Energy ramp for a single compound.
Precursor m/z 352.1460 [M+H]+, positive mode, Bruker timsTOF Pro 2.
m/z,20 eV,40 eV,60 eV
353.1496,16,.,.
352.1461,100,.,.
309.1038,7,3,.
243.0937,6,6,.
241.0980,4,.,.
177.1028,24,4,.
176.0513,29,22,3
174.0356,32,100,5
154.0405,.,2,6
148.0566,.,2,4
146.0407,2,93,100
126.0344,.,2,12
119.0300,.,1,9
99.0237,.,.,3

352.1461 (C20H19FN3O2+) dominates at low energy and 146.0407 (C9H5FN+) at high energy.
1. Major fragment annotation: 177.1028 C10H13N2O+, 176.0513 C10H7FNO+, 174.0356 C10H5FNO+, 146.0407 C9H5FN+, 126.0344 C9H4N+
2. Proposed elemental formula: C20H18FN3O2
3. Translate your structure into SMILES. O=C(c1cnc2ccc(F)cc2c1)N1CCN(c2ccccc2O)CC1
